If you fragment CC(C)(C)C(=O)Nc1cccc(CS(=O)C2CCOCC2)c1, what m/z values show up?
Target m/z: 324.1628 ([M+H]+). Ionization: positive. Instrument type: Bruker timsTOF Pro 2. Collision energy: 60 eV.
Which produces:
m/z	rel_int	label
190.1227	0.46	C12H16NO+
134.0605	0.23	C8H8NO+
107.0489	0.22
106.0652	1.00	C7H8N+
91.0542	0.52	C7H7+
79.0542	0.61	C6H7+
77.0388	0.40	C6H5+
